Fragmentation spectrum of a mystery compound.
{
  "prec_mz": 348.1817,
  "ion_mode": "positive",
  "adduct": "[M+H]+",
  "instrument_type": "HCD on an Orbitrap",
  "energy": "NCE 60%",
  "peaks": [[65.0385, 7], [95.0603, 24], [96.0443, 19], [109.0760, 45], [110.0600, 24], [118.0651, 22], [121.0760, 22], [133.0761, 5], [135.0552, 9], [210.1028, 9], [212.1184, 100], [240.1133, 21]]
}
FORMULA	C20H21N5O
GROUPS	amide; benzene ring; pyridine
SMILES	Cc1cccc(-c2nnc3n2CC(C(=O)Nc2cc(C)ccn2)CC3)c1
